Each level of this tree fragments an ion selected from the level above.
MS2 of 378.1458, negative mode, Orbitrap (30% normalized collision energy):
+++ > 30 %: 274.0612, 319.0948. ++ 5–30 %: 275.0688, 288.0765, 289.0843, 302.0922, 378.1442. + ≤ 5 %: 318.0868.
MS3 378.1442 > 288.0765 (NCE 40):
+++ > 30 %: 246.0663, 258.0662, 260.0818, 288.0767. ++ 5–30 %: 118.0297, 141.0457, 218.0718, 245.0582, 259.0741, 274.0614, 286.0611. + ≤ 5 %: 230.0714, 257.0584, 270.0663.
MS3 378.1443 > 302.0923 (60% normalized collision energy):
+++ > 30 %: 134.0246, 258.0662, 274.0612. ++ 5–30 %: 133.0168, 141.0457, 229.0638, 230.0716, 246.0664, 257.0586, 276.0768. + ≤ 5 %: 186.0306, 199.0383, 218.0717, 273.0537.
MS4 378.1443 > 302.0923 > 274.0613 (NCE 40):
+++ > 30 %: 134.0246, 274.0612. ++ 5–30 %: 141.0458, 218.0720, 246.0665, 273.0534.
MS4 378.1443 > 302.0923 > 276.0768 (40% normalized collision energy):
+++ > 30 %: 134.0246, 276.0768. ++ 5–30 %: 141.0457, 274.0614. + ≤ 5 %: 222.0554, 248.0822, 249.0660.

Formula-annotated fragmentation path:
C21H20N3O4- -(C4H10O2)-> C17H10N3O2-
C21H20N3O4- -(C3H8O2)-> C18H12N3O2- -(C2H4)-> C16H8N3O2-
C21H20N3O4- -(C3H8O2)-> C18H12N3O2- -(C2H2)-> C16H10N3O2-
By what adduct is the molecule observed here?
[M-H]-
What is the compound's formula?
C21H21N3O4
Elucidated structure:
c1cc(C#C)cc(Nc2ncnc3cc(OCCOC)c(OCCO)cc23)c1
